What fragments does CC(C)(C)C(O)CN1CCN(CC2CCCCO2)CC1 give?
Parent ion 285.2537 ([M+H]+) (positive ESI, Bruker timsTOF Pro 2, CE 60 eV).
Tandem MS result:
68.050  7
69.045  3
70.065  21
77.039  6
79.055  12
80.050  5
81.070  12
82.065  11
83.060  15
84.081  6
86.060  4
94.064  5
96.080  4
97.076  100
98.084  54
99.092  15
111.092  8
112.100  9
123.090  6
124.100  5
